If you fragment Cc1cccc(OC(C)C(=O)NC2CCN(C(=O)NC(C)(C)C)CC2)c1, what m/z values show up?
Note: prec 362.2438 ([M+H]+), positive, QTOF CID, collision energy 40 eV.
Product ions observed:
Peak m/z: 84.081 91.054 107.086 127.089 127.123 135.081 156.126 181.098 182.106 246.149 263.176 289.156
Intensity: 503 79 70 261 77 1000 110 182 509 63 218 218
ann: [C5H10N+] [C7H7+] [C8H11+] - [C7H15N2+] [C9H11O+] [C8H16N2O+] [C9H13N2O2+] [C9H14N2O2+] [C15H20NO2+] [C15H23N2O2+] [C16H21N2O3+]
